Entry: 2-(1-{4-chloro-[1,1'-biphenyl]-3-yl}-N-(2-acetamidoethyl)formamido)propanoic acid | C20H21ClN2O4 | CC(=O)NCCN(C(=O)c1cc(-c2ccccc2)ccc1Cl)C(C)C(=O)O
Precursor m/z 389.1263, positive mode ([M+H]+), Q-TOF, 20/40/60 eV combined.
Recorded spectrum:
86.0608 12 C4H8NO+
111.0924 5 C6H11N2+
129.1033 11 C6H13N2O+
152.0630 68 C12H8+
157.0980 9 C7H13N2O2+
215.0269 100 C13H8ClO+
343.1221 19 C19H20ClN2O2+
371.1167 8 C20H20ClN2O3+
Ion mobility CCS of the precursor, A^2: 192.2
